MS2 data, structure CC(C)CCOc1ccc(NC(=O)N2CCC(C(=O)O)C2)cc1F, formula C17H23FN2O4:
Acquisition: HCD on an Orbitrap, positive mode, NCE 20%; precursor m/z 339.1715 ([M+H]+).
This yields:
mass/charge RelativeIntensity ion
116.0705 100 C5H10NO2+
339.1712 37 C17H24FN2O4+
98.0599 31 C5H8NO+
160.0604 11
278.1554 6 C16H21FNO2+
142.0498 5 C6H8NO3+
70.0650 3 C4H8N+
